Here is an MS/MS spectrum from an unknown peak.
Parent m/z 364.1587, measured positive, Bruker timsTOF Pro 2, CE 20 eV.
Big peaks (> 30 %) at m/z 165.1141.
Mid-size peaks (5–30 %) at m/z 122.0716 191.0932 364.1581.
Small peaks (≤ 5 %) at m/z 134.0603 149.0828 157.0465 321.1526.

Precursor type [M+H]+; M(neutral) = 364.1587 - 1.0073 = 363.1514 Da.
Accurate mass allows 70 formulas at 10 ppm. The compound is C17H19F2N5O2 (+2.0 ppm, 10 rings plus double bonds).
Interpreting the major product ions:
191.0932 C9H11N4O+, loss of C8H9F2NO
157.0465 C8H7F2O+, loss of C9H13N5O
122.0716 C6H8N3+, loss of C11H12F2N2O2
Substructures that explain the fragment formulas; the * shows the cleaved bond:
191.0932 *C(=O)N1CCN(c2ncccn2)CC1
157.0465 *Cc1ccccc1OC(F)F
Verdict: O=C(NCc1ccccc1OC(F)F)N1CCN(c2ncccn2)CC1 (formula C17H19F2N5O2).
